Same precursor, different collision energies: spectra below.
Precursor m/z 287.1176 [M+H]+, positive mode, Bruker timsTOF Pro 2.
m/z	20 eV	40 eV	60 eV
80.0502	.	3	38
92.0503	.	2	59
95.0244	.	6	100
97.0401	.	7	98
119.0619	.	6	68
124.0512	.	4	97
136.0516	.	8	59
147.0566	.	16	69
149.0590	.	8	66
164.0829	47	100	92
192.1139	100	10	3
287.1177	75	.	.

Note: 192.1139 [C10H14N3O+] is the top peak at low CE, replaced by 95.0244 [C4H3N2O+] once the energy is high.
Fragments: 192.1139 C10H14N3O+; 164.0829 C8H10N3O+; 147.0566 C8H7N2O+; 136.0516 C6H6N3O+; 124.0512 C5H6N3O+; 119.0619 C7H7N2+; 97.0401 C4H5N2O+; 95.0244 C4H3N2O+
Formula: C11H18N4O3S
Smiles: CCOc1nccnc1N1CCC(S(=O)(=O)NC)C1
